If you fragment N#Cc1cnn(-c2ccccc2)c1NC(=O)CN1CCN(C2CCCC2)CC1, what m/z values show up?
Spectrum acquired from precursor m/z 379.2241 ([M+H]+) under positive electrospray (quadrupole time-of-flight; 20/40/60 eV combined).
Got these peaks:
70.065, 11 | 84.068, 4 | 99.092, 56 | 110.097, 2 | 124.112, 5 | 167.155, 44 | 379.225, 100
Ion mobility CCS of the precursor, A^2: 193.0
